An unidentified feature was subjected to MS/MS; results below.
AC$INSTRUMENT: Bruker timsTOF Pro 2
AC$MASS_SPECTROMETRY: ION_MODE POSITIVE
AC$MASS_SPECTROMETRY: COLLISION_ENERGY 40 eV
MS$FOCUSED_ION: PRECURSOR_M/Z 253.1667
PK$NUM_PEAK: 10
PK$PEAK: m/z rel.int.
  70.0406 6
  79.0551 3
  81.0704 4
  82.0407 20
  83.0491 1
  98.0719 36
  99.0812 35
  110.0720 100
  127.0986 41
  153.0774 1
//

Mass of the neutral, [M+H]+ basis: 253.1667 - 1.0073 = 252.1594 Da
6 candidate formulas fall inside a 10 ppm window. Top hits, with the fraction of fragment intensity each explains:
C9H21FN4O3 -1.4 ppm, 64%
C12H20N4O2 +3.2 ppm, 100%
C10H25N2O3P -3.4 ppm, 97%
Most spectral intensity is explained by C12H20N4O2; it sits at +3.2 ppm with RDBE 5.
Annotated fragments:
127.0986 C5H11N4+, loss of C7H10O2
110.0720 C5H8N3+, loss of C7H13NO2
99.0812 C6H11O+, loss of C6H10N4O
98.0719 C4H8N3+, loss of C8H13NO2
82.0407 C3H4N3+, loss of C9H17NO2
81.0704 C6H9+, loss of C6H12N4O2
70.0406 C2H4N3+, loss of C10H17NO2
Fragmentation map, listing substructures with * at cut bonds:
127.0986 *NCc1ncnn1CC
110.0720 *Cc1ncnn1CC
99.0812 *C1CCCOC1C
98.0719 *c1ncnn1CC
So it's C1COC(C)C(C(=O)NCc2ncnn2CC)C1, which fits C12H20N4O2.
